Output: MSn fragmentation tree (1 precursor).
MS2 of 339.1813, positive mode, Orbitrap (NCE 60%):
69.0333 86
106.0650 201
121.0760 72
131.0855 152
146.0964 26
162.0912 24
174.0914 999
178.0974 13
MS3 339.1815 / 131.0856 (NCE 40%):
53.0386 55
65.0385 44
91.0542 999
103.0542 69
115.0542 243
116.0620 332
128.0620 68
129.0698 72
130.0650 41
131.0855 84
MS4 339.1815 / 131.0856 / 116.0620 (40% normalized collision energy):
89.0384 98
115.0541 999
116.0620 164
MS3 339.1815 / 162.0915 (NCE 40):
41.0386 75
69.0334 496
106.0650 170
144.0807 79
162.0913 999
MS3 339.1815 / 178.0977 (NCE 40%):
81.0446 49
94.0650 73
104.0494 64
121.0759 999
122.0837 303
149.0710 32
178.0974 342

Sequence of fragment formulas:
C19H23N4O2+, minus C9H12N4O2 gives C10H11+, minus CH3 gives C9H8+
C19H23N4O2+, minus C9H11N3O gives C10H12NO+
C19H23N4O2+, minus C10H11NO gives C9H12N3O+
{"adduct": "[M+H]+", "formula": "C19H22N4O2", "smiles": "O=C(NCc1ccc(N2CCCC2=O)cc1)C1CCn2cncc2C1", "name": "N-{[4-(2-oxopyrrolidin-1-yl)phenyl]methyl}-5H,6H,7H,8H-imidazo[1,5-a]pyridine-7-carboxamide"}
